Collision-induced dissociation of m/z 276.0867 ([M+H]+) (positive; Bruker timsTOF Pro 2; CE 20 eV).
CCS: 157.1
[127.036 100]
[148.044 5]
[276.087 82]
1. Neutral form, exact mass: 275.0792
2. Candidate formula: C12H15F2NO2S
3. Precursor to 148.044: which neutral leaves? C7H6F2
4. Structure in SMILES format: O=S1(=O)CCCC1CNCc1c(F)cccc1F
